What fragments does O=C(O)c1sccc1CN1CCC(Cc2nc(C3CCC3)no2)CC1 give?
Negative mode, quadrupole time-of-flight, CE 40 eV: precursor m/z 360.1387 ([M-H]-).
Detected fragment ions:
质荷比	相对强度	归属
80.0507	13	C5H6N-
82.9968	4	C4H3S-
93.0350	3
108.0329	33	C5H4N2O-
124.0218	11	C6H6NS-
138.0383	16	C7H8NS-
164.0825	16	C8H10N3O-
205.0813	100
207.0959	37
288.1193	9	C15H18N3OS-
